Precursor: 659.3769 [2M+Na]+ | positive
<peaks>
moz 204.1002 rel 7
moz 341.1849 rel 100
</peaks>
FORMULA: C18H26N2O3
PRECURSOR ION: C36H52N4NaO6+
GROUPS: urea, furan
SMILES: O=C(NC(C1CC1)C1CC1)N(Cc1ccco1)CC1CCCO1
INSTRUMENT: Bruker timsTOF Pro 2
COLLISION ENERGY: 60 eV
CCS: 255.7
